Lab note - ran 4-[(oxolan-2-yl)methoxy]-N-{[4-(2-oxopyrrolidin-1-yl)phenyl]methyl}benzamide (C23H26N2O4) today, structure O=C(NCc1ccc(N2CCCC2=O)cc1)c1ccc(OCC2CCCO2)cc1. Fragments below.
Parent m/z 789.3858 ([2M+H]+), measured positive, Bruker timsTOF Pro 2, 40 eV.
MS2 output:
395.196 469
205.086 103
174.092 999
162.092 416
Collision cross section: 280.0
